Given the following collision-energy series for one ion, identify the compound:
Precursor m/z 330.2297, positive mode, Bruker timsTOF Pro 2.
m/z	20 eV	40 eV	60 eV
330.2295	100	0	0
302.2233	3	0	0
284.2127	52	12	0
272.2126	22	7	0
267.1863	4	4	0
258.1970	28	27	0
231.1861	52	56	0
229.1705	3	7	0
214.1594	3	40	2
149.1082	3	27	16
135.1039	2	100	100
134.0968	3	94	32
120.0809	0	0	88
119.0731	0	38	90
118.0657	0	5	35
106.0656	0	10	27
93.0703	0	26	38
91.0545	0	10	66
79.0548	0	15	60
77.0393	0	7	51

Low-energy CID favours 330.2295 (C18H28N5O+), whereas high-energy CID favours 135.1039 (C9H13N+).
1. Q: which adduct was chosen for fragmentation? [M+H]+
2. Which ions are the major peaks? 231.1861 C15H23N2+; 214.1594 C15H20N+; 149.1082 C9H13N2+; 135.1039 C9H13N+; 134.0968 C9H12N+; 120.0809 C8H10N+; 119.0731 C8H9N+; 118.0657 C8H8N+
3. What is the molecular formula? C18H27N5O
4. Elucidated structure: CC(C)c1cccc(CNC2CCCCC2n2cc(CO)nn2)n1
